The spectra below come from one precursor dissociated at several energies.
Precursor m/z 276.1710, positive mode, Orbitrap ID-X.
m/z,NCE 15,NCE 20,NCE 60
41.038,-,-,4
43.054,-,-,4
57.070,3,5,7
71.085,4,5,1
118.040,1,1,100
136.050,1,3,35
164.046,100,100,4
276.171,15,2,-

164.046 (C7H6N3O2+) is most intense at low collision energy but is overtaken by 118.040 (C6H4N3+) at high collision energy.
Adduct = [M+H]+
Fragments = 164.046 C7H6N3O2+, 136.050 C6H6N3O+, 118.040 C6H4N3+
Formula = C15H21N3O2
Smiles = CCCCC(CC)COC(=O)c1ncnc2[nH]ccc12
